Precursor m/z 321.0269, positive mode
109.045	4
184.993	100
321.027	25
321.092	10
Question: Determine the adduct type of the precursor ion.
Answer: [M+H]+
Question: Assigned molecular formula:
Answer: C15H10ClFN2OS
Question: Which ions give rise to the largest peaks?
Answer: 184.993 C7H6ClN2S+, 109.045 C7H6F+
Question: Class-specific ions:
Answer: 109.045 = fluorobenzyl
Question: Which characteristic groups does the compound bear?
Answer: amide; benzene ring; thiazole; aryl fluoride; aryl chloride
Question: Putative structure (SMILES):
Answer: O=C(Cc1ccc(F)cc1)Nc1nc2c(Cl)cccc2s1
Question: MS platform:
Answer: Orbitrap ID-X
Question: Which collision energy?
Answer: NCE 20
